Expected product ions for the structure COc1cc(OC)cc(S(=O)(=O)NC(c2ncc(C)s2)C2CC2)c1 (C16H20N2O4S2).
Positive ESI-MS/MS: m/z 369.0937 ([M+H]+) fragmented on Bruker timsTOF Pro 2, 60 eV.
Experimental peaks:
137.0303 100 C7H7NS+
150.0381 66 C8H8NS+
152.0537 38 C8H10NS+
112.0223 27 C5H6NS+
136.0225 10 C7H6NS+
73.0113 8
118.0659 6
139.0262 6
